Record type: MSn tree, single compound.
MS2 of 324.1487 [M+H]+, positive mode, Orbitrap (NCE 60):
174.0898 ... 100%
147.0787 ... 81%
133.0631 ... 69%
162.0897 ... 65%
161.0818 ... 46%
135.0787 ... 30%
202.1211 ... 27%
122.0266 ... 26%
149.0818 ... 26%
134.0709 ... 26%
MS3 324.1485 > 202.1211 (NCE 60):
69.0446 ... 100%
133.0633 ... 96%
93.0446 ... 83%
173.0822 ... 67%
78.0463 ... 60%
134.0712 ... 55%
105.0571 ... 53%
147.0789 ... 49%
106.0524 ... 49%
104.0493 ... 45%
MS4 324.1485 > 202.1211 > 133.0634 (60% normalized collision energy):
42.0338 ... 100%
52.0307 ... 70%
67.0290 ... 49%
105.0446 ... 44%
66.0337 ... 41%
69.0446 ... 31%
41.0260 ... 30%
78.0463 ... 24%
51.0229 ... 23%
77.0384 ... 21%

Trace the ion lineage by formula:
C14H22N5O2S+ -(C3H8NO2S)-> C11H14N4+ -(C4H7N)-> C7H7N3+
{"formula": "C14H21N5O2S", "smiles": "Cc1cc(N2CCCC(N(C)S(C)(=O)=O)C2)n2nccc2n1"}
